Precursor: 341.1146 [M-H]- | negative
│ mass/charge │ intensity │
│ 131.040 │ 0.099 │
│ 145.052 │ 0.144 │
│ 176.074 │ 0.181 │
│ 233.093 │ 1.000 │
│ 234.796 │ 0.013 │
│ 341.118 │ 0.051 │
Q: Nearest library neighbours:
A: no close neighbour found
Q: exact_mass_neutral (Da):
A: 342.1216
Q: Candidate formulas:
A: C18H18N2O5 (+0.9 ppm), C8H19ClF4N6O2 (+7.2 ppm), C17H19N4O2P (-7.9 ppm), C18H19ClN4O (-8.4 ppm), C12H16F2N8S (+9.4 ppm); 79 CHNOPSFCl formulas within 10 ppm
Q: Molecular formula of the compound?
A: C18H18N2O5
Q: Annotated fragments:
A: 176.074 C10H10NO2-; 131.040 C8H5NO-
Q: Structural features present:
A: ester; amide; lactam; methoxy; benzene ring; furan
Q: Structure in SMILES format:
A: c1(C(=O)OC)ccc2c(c1)CCC(NC(=O)Cc1ccco1)C(=O)N2
Q: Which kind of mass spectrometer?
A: Bruker timsTOF Pro 2
Q: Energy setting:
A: stepped 20/40/60 eV
Q: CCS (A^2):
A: 261.9
